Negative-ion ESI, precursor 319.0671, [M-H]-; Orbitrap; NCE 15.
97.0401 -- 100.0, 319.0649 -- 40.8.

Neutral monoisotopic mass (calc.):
320.0743
Molecular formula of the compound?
C14H13FN4O2S
Give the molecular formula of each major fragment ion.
97.0401 C4H5N2O-
Candidate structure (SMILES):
Cc1cc(NC(=O)CN(C)c2nc3c(F)cccc3s2)no1
